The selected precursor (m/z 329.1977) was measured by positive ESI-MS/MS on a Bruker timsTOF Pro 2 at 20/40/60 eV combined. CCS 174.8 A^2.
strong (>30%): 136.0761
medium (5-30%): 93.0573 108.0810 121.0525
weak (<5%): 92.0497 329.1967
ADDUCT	[M+H]+
NEUTRAL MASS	328.1899
FORMULA	C18H24N4O2
RDBE	9
SMILES	CCc1c(C(=O)N2CC3CCCC3(c3nc(C)no3)C2)ccn1C
